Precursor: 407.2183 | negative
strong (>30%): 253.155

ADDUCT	[M+HCOO]-
FORMULA	C20H30N2O4
RDBE	7
CLASS	Benzene and substituted derivatives
NAME	calpeptin
SMILES	CCCCC(C=O)NC(=O)C(CC(C)C)NC(=O)OCc1ccccc1
INSTRUMENT	Orbitrap ID-X
COLLISION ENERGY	NCE 20%
